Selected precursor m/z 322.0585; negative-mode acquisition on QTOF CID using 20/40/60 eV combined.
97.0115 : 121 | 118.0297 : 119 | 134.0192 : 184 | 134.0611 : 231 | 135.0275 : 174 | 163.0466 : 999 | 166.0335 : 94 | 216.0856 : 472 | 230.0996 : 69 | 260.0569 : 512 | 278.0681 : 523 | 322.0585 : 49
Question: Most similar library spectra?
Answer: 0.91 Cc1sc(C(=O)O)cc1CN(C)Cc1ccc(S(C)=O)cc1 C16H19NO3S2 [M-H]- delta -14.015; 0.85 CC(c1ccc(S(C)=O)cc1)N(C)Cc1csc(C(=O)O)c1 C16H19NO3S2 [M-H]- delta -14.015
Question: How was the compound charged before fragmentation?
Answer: [M-H]-
Question: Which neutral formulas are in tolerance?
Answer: C9H14ClF4N3O3 (-0.6 ppm), C15H17NO3S2 (+2.4 ppm), C9H18N5O2PS2 (+5.6 ppm); 73 CHNOPSFCl formulas within 10 ppm
Question: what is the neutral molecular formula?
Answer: C15H17NO3S2
Question: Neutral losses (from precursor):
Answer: CO2 (carbon dioxide) to 278.0681
Question: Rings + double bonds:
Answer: 8
Question: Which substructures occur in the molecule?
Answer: carboxylic acid, tertiary amine, benzene ring, thiophene
Question: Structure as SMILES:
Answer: CN(Cc1ccc(S(C)=O)cc1)Cc1csc(C(=O)O)c1
